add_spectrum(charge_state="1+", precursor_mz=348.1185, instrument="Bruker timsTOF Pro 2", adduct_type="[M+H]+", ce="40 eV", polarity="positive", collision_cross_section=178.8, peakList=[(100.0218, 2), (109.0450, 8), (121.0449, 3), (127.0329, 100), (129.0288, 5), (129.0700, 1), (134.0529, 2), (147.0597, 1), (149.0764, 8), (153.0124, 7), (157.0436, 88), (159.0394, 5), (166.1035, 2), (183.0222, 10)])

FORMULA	C17H18FN3O2S
SMILES	O=C(NCC1(c2cccc(F)c2)CC1)Nc1nc2c(s1)COCC2
